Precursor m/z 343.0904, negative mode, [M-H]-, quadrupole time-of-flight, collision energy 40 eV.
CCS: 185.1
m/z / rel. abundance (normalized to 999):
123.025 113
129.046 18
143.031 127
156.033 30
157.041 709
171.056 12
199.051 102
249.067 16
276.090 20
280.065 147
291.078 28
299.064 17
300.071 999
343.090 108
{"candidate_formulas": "C9H16F3N6O3P (+0.9 ppm), C18H14F2N2O3 (+1.2 ppm), C13H14F6N2O2 (+5.0 ppm), C18H17FN2O2S (-5.2 ppm), C14H10F2N8O (+9.0 ppm); 92 CHNOPSFCl formulas within 10 ppm", "formula": "C18H14F2N2O3", "fragments": "300.071 C16H10F2N2O2-, 280.065 C16H9FN2O2-, 157.041 C9H5N2O-", "rdbe": "12", "smiles": "O(c1ccc(C(=O)Nc2ccc(-c3cnc(C)o3)cc2)cc1)C(F)F"}
